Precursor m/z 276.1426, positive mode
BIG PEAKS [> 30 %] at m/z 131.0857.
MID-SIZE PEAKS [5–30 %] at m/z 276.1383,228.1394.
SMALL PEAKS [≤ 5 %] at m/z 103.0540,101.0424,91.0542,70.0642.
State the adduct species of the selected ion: [M+H-H2O]+. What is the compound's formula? C16H23NO2S. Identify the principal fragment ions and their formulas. 228.1394 C15H18NO+, 131.0857 C10H11+, 103.0540 C8H7+, 101.0424 C5H9S+. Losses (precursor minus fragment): CH4S (methanethiol) to 228.1394. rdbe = 6. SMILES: CSCC(C)(O)CNC(=O)C1(c2ccccc2)CCC1. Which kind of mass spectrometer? Bruker timsTOF Pro 2. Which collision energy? 20 eV. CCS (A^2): 168.9.
